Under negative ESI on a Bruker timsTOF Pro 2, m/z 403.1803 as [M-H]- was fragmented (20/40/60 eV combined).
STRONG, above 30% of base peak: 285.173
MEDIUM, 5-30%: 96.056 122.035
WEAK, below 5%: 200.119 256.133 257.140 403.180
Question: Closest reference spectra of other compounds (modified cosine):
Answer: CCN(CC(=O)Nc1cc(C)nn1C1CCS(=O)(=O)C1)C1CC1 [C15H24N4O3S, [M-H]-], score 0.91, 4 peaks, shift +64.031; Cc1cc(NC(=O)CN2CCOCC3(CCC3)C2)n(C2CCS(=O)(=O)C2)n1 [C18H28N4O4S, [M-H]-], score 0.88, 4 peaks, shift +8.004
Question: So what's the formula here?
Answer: C20H28N4O3S
Question: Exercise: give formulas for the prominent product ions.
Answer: 285.173 C16H21N4O-, 122.035 C5H4N3O-, 96.056 C4H6N3-
Question: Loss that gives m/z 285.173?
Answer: C4H6O2S
Question: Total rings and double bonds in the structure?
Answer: 9
Question: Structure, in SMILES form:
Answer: CCN(CC(=O)Nc1cc(C)nn1C1CCS(=O)(=O)C1)c1ccc(C)cc1C
Question: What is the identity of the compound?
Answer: 2-[(2,4-dimethylphenyl)(ethyl)amino]-N-[1-(1,1-dioxo-1lambda6-thiolan-3-yl)-3-methyl-1H-pyrazol-5-yl]acetamide
